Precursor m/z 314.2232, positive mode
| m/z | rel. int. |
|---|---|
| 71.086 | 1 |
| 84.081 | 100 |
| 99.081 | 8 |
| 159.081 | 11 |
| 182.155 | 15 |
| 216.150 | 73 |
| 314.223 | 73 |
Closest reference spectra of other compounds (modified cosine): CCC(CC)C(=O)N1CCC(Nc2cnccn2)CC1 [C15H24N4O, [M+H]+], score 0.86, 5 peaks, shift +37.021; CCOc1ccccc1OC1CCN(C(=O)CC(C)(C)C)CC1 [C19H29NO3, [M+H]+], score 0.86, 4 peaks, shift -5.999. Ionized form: [M+H]+. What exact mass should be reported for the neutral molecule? 313.2154. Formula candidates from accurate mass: C19H27N3O (+1.6 ppm), C9H28FN9S (-4.2 ppm), C18H32ClNO (-4.2 ppm), C14H27F4N3 (+5.8 ppm), C12H24FN9 (+6.6 ppm); 11 CHNOPSFCl formulas within 10 ppm. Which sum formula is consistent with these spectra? C19H27N3O. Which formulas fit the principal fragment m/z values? 216.150 C13H18N3+, 182.155 C11H20NO+, 84.081 C5H10N+. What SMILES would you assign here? CC(C)(C)CC(=O)N1CCC(Nc2ccc(CC#N)cc2)CC1. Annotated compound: 2-(4-{[1-(3,3-dimethylbutanoyl)piperidin-4-yl]amino}phenyl)acetonitrile. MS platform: Bruker timsTOF Pro 2. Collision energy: 20 eV. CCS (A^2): 178.5.
